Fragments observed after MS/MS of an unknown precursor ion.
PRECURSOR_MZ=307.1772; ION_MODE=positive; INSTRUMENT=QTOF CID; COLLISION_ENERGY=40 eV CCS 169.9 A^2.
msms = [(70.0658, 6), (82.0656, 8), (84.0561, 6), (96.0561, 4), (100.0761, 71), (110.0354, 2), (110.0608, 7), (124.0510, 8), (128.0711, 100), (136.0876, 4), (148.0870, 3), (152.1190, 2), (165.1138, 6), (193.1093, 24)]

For [M+H]+ the neutral molecule weighs 307.1772 - 1.0073 = 306.1699.
Filtering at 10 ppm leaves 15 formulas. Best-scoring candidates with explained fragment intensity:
C15H22N4O3 +2.4 ppm, 100%
C13H27N2O4P -3.0 ppm, 100%
C14H27ClN2O3 -3.6 ppm, 97%
C9H23N8O2P +5.8 ppm, 99%
Candidate C15H22N4O3 preferred (+2.4 ppm, RDBE 7); candidates such as C13H27N2O4P achieve the same coverage only with more heteroatom kinds.
Peak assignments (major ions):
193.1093 C9H13N4O+, loss of C6H10O2
128.0711 C6H10NO2+, loss of C9H13N3O
124.0510 C5H6N3O+, loss of C10H17NO2
100.0761 C5H10NO+, loss of C10H13N3O2
82.0656 C5H8N+, loss of C10H15N3O3
Fragments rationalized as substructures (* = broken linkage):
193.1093 *C1CCCN1CC(=O)Nc1ccnn1*
128.0711 *CN1CCCC1C(=O)O
124.0510 *CC(=O)Nc1ccnn1*
100.0761 *C(=O)C1CCCN1*
Confirmed: O=C(CN1CCCC1C(=O)O)Nc1ccnn1C1CCCC1 (C15H22N4O3).
